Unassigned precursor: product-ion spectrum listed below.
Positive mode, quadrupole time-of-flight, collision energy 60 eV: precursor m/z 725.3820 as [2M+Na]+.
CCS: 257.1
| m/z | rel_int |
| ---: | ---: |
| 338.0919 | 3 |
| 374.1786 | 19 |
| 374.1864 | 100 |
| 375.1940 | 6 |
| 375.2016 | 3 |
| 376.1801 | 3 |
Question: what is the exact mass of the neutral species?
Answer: 351.1947
Question: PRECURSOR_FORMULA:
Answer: C42H50N6NaO4+
Question: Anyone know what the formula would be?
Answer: C21H25N3O2
Question: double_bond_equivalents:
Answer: 11
Question: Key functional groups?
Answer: amide; benzene ring; pyridine; piperidine
Question: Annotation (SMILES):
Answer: CN(Cc1cccnc1)C(=O)C1CCCN(C(=O)Cc2ccccc2)C1
Question: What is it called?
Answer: N-methyl-1-(2-phenylacetyl)-N-[(pyridin-3-yl)methyl]piperidine-3-carboxamide
